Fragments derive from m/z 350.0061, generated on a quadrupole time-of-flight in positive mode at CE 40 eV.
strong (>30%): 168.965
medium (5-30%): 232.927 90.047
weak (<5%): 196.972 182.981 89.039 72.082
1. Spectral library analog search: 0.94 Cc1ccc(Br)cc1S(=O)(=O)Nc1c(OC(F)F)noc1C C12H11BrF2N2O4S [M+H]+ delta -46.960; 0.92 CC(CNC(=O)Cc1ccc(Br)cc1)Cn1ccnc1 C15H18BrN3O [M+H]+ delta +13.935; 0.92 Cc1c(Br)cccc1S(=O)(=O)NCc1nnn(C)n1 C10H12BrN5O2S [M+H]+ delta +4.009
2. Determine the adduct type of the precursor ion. [M+H]+
3. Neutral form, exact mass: 348.9983
4. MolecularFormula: C12H16BrNO4S
5. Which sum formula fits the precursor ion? C12H17BrNO4S+
6. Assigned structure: CCCN(CC(=O)O)S(=O)(=O)c1cccc(C)c1Br
